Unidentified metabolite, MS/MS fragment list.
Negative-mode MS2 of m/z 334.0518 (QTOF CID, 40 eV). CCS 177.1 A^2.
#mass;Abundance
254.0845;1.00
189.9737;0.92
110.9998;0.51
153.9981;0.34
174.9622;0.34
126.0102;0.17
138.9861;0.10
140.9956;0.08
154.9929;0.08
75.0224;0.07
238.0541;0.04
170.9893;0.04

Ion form [M-H]-; neutral M computed as 334.0518 + 1.0073 = 335.0591.
Elemental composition C13H18ClNO5S (-1.0 ppm, RDBE 5), picked from 92 formulas within 10 ppm.
So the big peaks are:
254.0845 C12H16NO3S-, loss of CHClO2
189.9737 C6H5ClNO2S-, loss of C7H12O3
174.9622 C6H4ClO2S-, loss of C7H13NO3
153.9981 C6H4NO2S-, loss of C7H13ClO3
138.9861 C6H3O2S-, loss of C7H14ClNO3
110.9998 C6H4Cl-, loss of C7H13NO5S
75.0224 C6H3-, loss of C7H14ClNO5S
Cleaved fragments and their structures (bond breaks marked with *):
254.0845 *c1ccc(S(=O)(=O)NCC(C)(O)C(C)C)cc1*
189.9737 *NS(=O)(=O)c1ccc(*)c(Cl)c1
174.9622 *c1ccc(S(*)(=O)=O)cc1Cl
110.9998 *c1ccc(*)c(Cl)c1
Answer: C13H18ClNO5S, C(=O)(O)c1ccc(S(=O)(=O)NCC(C)(O)C(C)C)cc1Cl
